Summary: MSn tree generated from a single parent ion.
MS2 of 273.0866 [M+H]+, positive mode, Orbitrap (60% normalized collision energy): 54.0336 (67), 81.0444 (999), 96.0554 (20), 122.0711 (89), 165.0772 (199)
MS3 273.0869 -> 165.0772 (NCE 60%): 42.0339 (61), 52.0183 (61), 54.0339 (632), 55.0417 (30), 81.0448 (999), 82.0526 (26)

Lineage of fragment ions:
C9H14ClN6O2+ -(C2H5ClN2O)-> C7H9N4O+
Formula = C9H13ClN6O2
Name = Nimustine
Smiles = Cc1ncc(CNC(=O)N(CCCl)N=O)c(N)n1
